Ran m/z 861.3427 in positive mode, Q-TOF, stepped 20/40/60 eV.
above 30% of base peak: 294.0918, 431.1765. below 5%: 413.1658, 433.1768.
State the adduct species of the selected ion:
[2M+H]+
Calc. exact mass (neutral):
430.1675
Write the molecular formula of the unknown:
C21H26N4O4S
Suggested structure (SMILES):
CCOc1ccc(NC(=O)CCc2nc3cc(S(=O)(=O)N(C)C)ccc3n2C)cc1
So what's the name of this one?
3-[5-(dimethylsulfamoyl)-1-methyl-1H-1,3-benzodiazol-2-yl]-N-(4-ethoxyphenyl)propanamide
